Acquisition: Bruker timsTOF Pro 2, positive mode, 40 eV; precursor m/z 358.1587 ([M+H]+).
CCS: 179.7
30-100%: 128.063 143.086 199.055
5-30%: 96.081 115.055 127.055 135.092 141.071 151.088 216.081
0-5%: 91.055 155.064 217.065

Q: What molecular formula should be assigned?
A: C19H23N3O2S
Q: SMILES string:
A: CC1CCCc2nc(S(=O)(=O)NCC3C4Cc5ccccc5C34)cn21
